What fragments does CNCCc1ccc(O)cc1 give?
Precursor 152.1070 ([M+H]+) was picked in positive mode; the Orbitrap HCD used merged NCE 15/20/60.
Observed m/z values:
53.0383 <3>
77.0382 <5> C6H5+
91.0539 <19> C7H7+
93.0697 <7> C7H9+
95.0487 <29> C6H7O+
103.0538 <21> C8H7+
121.0648 <100> C8H9O+
152.1070 <10> C9H14NO+
